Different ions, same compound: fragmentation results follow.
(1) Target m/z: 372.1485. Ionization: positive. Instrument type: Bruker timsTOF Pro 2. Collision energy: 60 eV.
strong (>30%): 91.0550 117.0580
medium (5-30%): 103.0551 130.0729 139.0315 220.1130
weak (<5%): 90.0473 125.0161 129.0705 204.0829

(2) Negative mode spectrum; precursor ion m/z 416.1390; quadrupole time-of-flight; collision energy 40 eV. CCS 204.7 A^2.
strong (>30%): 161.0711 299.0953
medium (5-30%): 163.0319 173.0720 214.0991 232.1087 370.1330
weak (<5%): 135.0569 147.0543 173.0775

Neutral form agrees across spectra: 371.1412 from 372.1485 as [M+H]+; 371.1408 from 416.1390 as [M+HCOO]-.
FORMULA: C20H22ClN3O2
FRAGMENTS: from the [M+H]+ precursor, 220.1130 C16H14N+, 139.0315 C8H8Cl+, 117.0580 C8H7N+, 103.0551 C8H7+, 91.0550 C7H7+
SMILES: NC(=O)CCNC(=O)c1cccc(NC2CC(c3ccccc3Cl)C2)c1
